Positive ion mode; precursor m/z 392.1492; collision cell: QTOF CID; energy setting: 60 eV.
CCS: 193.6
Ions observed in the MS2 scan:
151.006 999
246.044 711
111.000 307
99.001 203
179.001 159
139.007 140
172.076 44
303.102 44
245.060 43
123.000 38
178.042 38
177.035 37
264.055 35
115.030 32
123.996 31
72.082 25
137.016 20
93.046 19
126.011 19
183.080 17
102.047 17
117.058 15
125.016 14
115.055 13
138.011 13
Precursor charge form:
[M+H]+
From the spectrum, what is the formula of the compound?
C18H22ClN5O3
Report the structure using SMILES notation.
CN(C)CCN(CC(=O)O)C(=O)c1nc(C2CC2)n(-c2ccccc2Cl)n1
